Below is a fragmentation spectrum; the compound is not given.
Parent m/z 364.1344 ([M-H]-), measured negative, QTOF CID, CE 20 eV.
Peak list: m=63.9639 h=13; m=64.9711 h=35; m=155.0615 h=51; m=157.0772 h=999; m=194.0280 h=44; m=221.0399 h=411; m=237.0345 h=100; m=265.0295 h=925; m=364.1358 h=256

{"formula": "C17H23N3O4S", "smiles": "OC(=O)C(Cc1c[nH]c2ccccc12)NS(=O)(=O)N1CCC(C)CC1", "name": "(2R)-3-(1H-indol-3-yl)-2-{[(4-methylpiperidin-1-yl)sulfonyl]amino}propanoic acid"}
